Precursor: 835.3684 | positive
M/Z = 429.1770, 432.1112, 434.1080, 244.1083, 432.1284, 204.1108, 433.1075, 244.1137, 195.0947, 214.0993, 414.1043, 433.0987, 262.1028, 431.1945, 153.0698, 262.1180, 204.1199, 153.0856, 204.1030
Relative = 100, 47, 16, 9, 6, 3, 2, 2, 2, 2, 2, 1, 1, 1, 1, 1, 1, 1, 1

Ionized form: [2M+Na]+
Best-fit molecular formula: C24H26N2O4
Please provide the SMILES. NC(=O)Cc1ccc(C(=O)N2Cc3cc4c(cc3C3(CCCC3)C2)OCCO4)cc1
Instrument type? Bruker timsTOF Pro 2
Collision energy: stepped 20/40/60 eV
CCS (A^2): 283.9
